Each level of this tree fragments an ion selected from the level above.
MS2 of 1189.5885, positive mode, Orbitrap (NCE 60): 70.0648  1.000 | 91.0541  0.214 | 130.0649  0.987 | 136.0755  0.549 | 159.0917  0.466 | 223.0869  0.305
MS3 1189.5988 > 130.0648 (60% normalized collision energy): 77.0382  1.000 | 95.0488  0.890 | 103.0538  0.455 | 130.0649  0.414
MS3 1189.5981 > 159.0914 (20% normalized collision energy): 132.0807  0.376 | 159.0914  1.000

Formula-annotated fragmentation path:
C56H78N16NaO12+ -(C47H70N15NaO12)-> C9H8N+
{"adduct": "[M+Na]+", "formula": "C56H78N16O12", "smiles": "C1CCN(C(=O)C(CCCN=C(N)N)NC(=O)C(CC(C)C)NC(=O)C(C)NC(=O)C(Cc2ccc(O)cc2)NC(=O)C(CO)NC(=O)C(Cc2c[nH]c3ccccc23)NC(=O)C(Cc2cnc[nH]2)NC(=O)C2CCC(=O)N2)C1C(=O)NCC", "name": "Alarelin"}
